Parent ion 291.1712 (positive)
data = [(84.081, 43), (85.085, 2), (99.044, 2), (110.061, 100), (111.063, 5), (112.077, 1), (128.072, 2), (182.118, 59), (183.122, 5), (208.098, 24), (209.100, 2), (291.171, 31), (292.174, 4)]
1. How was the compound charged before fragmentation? [M+H]+
2. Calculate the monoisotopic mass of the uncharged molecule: 290.1630
3. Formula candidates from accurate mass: C9H22N8OS (+0.7 ppm), C13H23FN2O4 (-0.9 ppm), C16H22N2O3 (+3.0 ppm), C9H19FN8O2 (+8.4 ppm); 15 CHNOPSFCl formulas within 10 ppm
4. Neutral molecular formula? C16H22N2O3
5. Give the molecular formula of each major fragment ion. 182.118 C10H16NO2+; 110.061 C6H8NO+; 84.081 C5H10N+
6. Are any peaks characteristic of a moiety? 84.081 = tetrahydropyridinium (piperidine type)
7. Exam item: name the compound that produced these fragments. 3-methyl-4-{[1-(oxolane-3-carbonyl)piperidin-4-yl]oxy}pyridine
8. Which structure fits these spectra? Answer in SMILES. Cc1cnccc1OC1CCN(C(=O)C2CCOC2)CC1
9. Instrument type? Bruker timsTOF Pro 2
10. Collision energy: 20 eV
11. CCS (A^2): 177.4
